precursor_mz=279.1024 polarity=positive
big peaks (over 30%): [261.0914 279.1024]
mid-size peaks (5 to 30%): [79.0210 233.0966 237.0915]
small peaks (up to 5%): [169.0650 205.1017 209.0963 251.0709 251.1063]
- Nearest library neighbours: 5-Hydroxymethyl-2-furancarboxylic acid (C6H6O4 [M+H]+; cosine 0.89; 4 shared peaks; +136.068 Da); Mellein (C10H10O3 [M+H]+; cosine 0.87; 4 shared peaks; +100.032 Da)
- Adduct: [M+H]+
- Neutral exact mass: 278.0943
- Which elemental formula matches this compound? C18H14O3
- Class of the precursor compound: Lipids and lipid-like molecules > Prenol lipids > Diterpenoids
- Does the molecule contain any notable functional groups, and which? ketone; benzene ring
- Output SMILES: Cc1cccc2c3c(ccc12)C1=C(C(=O)C3=O)C(C)CO1
- Chemical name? Dihydrotanshinone I
- Producer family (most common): Lamiaceae
- Instrument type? Orbitrap ID-X
- CE: NCE 20%
